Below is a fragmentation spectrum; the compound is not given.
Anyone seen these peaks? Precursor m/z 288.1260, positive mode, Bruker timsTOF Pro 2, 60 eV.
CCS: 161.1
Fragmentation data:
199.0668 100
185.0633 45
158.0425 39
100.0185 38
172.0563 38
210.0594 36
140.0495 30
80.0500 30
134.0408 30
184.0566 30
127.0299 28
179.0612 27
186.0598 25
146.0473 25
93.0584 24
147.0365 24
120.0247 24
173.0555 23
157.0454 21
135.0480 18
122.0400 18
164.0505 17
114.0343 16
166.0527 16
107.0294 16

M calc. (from [M+H]+): 288.1260 - 1.0073 = 287.1187 Da
27 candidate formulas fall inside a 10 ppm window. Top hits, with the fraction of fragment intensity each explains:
C8H22ClN5O2S +1.6 ppm, 70%
C14H14FN5O +1.7 ppm, 92%
C7H22N5O3PS +2.2 ppm, 83%
C11H15F2N5O2 -2.3 ppm, 73%
C9H17N7O2S +7.9 ppm, 80%
With C14H14FN5O, the peak at m/z 107.0294 becomes C7H4F+; with C7H22N5O3PS it stays unassigned.
Chosen: C14H14FN5O. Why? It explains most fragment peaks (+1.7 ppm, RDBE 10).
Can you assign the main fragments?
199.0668 C12H8FN2+, loss of C2H7N3O
172.0563 C11H7FN+, loss of C3H8N4O
134.0408 C8H5FN+, loss of C6H10N4O
100.0185 C7H2N+, loss of C7H13FN4O
80.0500 C5H6N+, loss of C9H9FN4O
Parts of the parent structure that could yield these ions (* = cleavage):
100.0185 *c1cccc(*)c1C#N
Our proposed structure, COC1CN(c2cccc(F)c2C#N)CC1c1c[nH]nn1, matches the formula C14H14FN5O.
